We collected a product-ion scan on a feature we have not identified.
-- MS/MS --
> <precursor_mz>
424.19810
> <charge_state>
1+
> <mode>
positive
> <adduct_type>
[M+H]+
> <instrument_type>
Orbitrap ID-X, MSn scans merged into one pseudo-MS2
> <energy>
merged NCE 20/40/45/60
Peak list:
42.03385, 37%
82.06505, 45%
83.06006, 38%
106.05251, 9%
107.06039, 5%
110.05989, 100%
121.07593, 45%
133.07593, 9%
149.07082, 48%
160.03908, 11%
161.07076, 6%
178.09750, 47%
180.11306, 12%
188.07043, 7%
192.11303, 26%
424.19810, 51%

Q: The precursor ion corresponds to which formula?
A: C22H26N5O4+
Q: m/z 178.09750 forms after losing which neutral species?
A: C13H14N2O3
Q: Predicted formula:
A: C22H25N5O4
Q: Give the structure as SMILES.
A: CN1C(=O)CC(CNC(=O)CCCN2C(=O)c3ccccc3C2=O)C1c1nccn1C
